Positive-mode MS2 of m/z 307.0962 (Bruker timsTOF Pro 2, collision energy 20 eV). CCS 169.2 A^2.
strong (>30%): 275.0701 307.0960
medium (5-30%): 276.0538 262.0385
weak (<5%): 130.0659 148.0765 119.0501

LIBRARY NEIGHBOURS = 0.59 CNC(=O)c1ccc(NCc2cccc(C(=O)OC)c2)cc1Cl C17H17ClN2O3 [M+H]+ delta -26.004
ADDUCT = [M+H]+
CANDIDATE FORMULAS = C14H15ClN4O2 (+1.9 ppm), C12H19FN2O2S2 (+5.6 ppm), C13H19ClO6 (+6.2 ppm); 66 CHNOPSFCl formulas within 10 ppm
FORMULA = C14H15ClN4O2
FRAGMENTS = 276.0538 C13H11ClN3O2+; 275.0701 C13H12ClN4O+; 262.0385 C12H9ClN3O2+; 148.0765 C9H10NO+; 130.0659 C9H8N+
NEUTRAL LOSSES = CH5N (methylamine) to 276.0538; CH4O (methanol) to 275.0701
SMILES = CNC(=O)c1cccc(CNc2nc(OC)ncc2Cl)c1
